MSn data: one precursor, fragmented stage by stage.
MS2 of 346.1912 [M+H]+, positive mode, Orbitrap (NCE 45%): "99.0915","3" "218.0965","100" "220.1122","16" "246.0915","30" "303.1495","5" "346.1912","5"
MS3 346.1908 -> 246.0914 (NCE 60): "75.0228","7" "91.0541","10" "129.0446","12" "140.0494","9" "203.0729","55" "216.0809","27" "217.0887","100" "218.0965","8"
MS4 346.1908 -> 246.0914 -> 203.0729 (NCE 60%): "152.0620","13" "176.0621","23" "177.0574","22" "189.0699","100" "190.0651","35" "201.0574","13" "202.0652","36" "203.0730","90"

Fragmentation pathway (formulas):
C22H24N3O+ -(C5H12N2)-> C17H12NO+ -(C2H3O)-> C15H9N+
Question: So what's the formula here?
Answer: C22H23N3O
Question: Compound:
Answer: 2-(3-methylphenyl)-4-[(4-methyl-1-piperazinyl)carbonyl]quinoline
Question: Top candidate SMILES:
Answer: O=C(c1cc(-c2cccc(C)c2)nc2ccccc12)N1CCN(C)CC1
